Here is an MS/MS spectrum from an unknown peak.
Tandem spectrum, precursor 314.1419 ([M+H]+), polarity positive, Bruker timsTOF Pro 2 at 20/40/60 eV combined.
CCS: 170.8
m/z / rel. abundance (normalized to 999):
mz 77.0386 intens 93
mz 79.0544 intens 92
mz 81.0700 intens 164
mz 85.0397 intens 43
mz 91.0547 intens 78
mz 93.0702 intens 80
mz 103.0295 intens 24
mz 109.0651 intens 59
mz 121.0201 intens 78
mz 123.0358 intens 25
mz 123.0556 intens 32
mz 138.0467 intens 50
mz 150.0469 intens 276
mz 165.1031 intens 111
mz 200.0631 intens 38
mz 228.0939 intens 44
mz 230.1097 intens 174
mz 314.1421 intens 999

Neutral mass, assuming [M+H]+: 314.1419 - 1.0073 = 313.1346 Da.
Candidates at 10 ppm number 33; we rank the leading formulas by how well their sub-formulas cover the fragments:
C16H16FN5O +2.3 ppm, 100%
C11H19N7O2S +8.1 ppm, 97%
C19H15N5 +6.0 ppm, 93%
Preferred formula C16H16FN5O -- +2.3 ppm, RDBE 11, strongest fragment support.
Explaining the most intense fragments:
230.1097 C13H13FN3+, loss of C3H4N2O
165.1031 C9H13N2O+, loss of C7H4FN3
150.0469 C7H5FN3+, loss of C9H12N2O
138.0467 C6H5FN3+, loss of C10H12N2O
121.0201 C6H2FN2+, loss of C10H15N3O
93.0702 C7H9+, loss of C9H8FN5O
91.0547 C7H7+, loss of C9H10FN5O
81.0700 C6H9+, loss of C10H8FN5O
79.0544 C6H7+, loss of C10H10FN5O
Structure: Cc1noc(C23CCCC2CN(c2ncc(C#N)cc2F)C3)n1 (C16H16FN5O).
